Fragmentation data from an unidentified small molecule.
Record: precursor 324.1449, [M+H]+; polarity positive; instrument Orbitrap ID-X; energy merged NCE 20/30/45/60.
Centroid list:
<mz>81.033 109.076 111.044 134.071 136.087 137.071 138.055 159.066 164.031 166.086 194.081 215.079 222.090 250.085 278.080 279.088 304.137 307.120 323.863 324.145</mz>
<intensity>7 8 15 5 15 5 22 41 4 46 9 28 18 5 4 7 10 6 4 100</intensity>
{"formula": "C17H17N5O2", "groups": "phenol; aniline nitrogen; guanidine; benzene ring; imidazole", "smiles": "CCOc1cc(C2N=C(N)Nc3nc4ccccc4n32)ccc1O"}
